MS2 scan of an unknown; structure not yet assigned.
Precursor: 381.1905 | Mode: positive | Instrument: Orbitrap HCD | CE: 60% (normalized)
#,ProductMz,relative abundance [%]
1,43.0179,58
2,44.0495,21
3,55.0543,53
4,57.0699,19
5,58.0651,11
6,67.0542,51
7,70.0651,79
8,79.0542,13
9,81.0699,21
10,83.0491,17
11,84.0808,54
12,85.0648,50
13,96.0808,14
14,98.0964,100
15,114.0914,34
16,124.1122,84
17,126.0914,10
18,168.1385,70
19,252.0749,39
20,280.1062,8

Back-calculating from [M+H]+, 381.1905 - 1.0073 yields a neutral mass of 380.1832 Da.
Candidates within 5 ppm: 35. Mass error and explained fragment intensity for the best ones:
C15H29ClN4O5 +1.5 ppm, 100%
C19H23F3N4O +2.2 ppm, 100%
C17H20N10O +2.8 ppm, 100%
Coverage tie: C19H23F3N4O and C17H20N10O. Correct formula C19H23F3N4O, mass error +2.2 ppm, RDBE 9.
Observed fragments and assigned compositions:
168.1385 C10H18NO+, loss of C9H6F3N3
124.1122 C8H14N+, loss of C11H10F3N3O
98.0964 C6H12N+, loss of C13H12F3N3O
84.0808 C5H10N+, loss of C14H14F3N3O; tetrahydropyridinium (piperidine type)
70.0651 C4H8N+, loss of C15H16F3N3O
55.0543 C4H7+, loss of C15H17F3N4O
43.0179 C2H3O+, loss of C17H21F3N4
For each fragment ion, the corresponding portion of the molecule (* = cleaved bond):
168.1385 *C1CCN(CC2CCCO2)CC1
98.0964 *CN1CCC(*)CC1
84.0808 *C1CCN(*)CC1
Result: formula C19H23F3N4O, SMILES FC(F)(F)c1nc(NC2CCN(CC3CCCO3)CC2)c2ccccc2n1
A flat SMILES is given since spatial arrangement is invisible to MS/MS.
